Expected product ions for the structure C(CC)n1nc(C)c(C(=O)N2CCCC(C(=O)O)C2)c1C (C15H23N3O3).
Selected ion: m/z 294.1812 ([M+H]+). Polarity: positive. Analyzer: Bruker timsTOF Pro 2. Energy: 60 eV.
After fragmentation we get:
67.0542;2
82.0285;5
84.0808;13
95.0607;7
122.0474;3
123.0559;100
165.1028;3
Ion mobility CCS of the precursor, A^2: 168.9
